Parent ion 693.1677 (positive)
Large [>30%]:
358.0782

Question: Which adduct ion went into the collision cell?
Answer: [2M+Na]+
Question: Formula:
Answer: C16H12F3N3O2
Question: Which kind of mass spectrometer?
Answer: Bruker timsTOF Pro 2
Question: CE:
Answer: 20 eV
Question: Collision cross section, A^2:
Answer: 257.2
